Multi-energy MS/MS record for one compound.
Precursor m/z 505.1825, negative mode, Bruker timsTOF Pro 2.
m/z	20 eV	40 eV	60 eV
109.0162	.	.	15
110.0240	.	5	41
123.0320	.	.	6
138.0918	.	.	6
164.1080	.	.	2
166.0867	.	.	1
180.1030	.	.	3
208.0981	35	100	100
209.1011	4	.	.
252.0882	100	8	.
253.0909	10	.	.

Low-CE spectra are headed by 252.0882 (C12H14NO5-); high-CE spectra are headed by 208.0981 (C11H14NO3-).
How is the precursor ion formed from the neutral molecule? [2M-H]-. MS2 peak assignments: 252.0882 C12H14NO5-, 208.0981 C11H14NO3-, 110.0240 C5H4NO2-. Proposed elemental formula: C12H15NO5. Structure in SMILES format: O=C(O)c1ccc(C(=O)NCC2CCCOC2)o1. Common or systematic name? 5-{[(oxan-3-yl)methyl]carbamoyl}furan-2-carboxylic acid.
